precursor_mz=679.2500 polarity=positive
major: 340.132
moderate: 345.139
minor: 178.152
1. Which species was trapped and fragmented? [2M+H]+
2. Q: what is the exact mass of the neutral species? 339.1219
3. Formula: C18H17N3O4
4. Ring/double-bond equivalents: 12
5. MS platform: Bruker timsTOF Pro 2
6. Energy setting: 20 eV
7. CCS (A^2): 242.2
